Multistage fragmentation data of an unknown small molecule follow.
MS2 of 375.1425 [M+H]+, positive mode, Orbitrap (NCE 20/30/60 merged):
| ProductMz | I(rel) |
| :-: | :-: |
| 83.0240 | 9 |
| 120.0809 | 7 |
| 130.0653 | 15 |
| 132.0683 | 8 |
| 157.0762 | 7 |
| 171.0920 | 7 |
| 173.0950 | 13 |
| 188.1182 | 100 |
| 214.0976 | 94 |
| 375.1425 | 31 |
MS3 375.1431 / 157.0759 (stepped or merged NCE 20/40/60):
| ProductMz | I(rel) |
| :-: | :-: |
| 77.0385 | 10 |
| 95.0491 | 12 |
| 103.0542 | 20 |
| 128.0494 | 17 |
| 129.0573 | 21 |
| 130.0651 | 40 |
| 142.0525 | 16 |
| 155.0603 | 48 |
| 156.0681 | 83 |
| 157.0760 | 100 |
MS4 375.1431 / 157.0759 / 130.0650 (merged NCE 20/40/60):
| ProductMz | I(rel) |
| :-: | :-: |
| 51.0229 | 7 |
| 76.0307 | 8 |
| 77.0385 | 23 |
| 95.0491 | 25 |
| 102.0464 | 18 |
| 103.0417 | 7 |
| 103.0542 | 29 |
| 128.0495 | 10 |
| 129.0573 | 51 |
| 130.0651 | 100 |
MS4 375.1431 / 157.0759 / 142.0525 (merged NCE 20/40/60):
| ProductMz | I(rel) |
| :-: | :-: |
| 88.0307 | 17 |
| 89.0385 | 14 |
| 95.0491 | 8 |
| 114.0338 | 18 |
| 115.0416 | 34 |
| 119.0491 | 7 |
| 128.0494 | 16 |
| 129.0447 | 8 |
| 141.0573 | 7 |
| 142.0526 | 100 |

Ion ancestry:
C19H18F3N4O+, minus C9H9F3N2O gives C10H9N2+, minus CHN gives C9H8N+
C19H18F3N4O+, minus C9H9F3N2O gives C10H9N2+, minus CH3 gives C9H6N2+
Anyone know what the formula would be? C19H17F3N4O. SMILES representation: Cc1nn(C)c(NC(=O)NCc2cc(F)c(F)c(F)c2)c1-c1ccccc1. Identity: 3-(1,3-dimethyl-4-phenyl-1H-pyrazol-5-yl)-1-[(3,4,5-trifluorophenyl)methyl]urea.
